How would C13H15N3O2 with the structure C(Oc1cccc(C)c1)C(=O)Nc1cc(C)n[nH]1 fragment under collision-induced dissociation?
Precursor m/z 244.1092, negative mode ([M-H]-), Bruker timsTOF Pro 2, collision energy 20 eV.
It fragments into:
MZ: 107.0494 136.0517 186.1036 244.1086
INTENSITY: 26 12 100 14
